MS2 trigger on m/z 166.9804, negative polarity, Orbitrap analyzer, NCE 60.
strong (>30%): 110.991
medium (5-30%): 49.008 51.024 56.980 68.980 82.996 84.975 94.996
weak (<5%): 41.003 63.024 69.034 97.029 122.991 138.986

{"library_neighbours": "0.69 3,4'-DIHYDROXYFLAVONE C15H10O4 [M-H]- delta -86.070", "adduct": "[M-H]-", "candidate_formulas": "C5H6F2S2 (-1.3 ppm), C7H4O3S (-2.6 ppm), C4H2F2O5 (+3.9 ppm)", "formula": "C7H4O3S", "fragments": "138.986 C6H3O2S-; 122.991 C6H3OS-", "smiles": "O=c1oc2cc(O)ccc2s1", "name": "Tioxolone"}
